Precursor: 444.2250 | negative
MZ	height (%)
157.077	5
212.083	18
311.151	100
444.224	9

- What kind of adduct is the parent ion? [M+HCOO]-
- What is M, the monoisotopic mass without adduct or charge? 399.2270
- Identify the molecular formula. C21H29N5O3
- Any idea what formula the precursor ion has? C22H30N5O5-
- Fragment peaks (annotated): 311.151 C17H19N4O2-; 212.083 C12H10N3O-; 157.077 C10H9N2-
- Enter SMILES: Cc1nn(-c2ccccc2)cc1CNC(=O)N1CCCC(O)(CC(=O)N(C)C)C1
- Instrument: Bruker timsTOF Pro 2
- Which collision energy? stepped 20/40/60 eV
- CCS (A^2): 204.2
